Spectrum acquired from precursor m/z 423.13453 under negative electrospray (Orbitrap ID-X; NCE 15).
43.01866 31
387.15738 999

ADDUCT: [M+Cl]-
FORMULA: C21H20N6O2
PRECURSOR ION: C21H20ClN6O2-
SMILES: O=C(CCCc1nc(=O)c2ccccc2[nH]1)Nc1ccc(Cn2cncn2)cc1
